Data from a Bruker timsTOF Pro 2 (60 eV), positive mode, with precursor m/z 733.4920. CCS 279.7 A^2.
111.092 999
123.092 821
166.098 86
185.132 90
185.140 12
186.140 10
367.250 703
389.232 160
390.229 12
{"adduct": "[2M+H]+", "formula": "C22H30N4O", "fragments": "367.250 C22H31N4O+; 185.132 C14H17+; 166.098 C8H12N3O+; 123.092 C7H11N2+; 111.092 C6H11N2+", "name": "1-(5,5-dimethyl-1,2,2a,3,4,5-hexahydroacenaphthylen-1-yl)-3-[(1,3,5-trimethyl-1H-pyrazol-4-yl)methyl]urea", "smiles": "Cc1nn(C)c(C)c1CNC(=O)NC1CC2CCC(C)(C)c3cccc1c32"}
